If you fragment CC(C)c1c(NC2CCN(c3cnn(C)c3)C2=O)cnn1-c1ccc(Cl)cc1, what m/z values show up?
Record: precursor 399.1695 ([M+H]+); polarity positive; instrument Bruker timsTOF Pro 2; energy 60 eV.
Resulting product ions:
138.011,1.000
111.000,0.589 "C6H4Cl+"
110.072,0.316 "C5H8N3+"
220.064,0.230 "C11H11ClN3+"
183.092,0.216 "C12H11N2+"
94.065,0.186 "C6H8N+"
121.076,0.166 "C7H9N2+"
185.096,0.141
108.056,0.126 "C5H6N3+"
184.093,0.125
164.082,0.121 "C8H10N3O+"
234.077,0.094
95.061,0.094 "C5H7N2+"
83.060,0.092 "C4H7N2+"
CCS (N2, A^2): 205.7
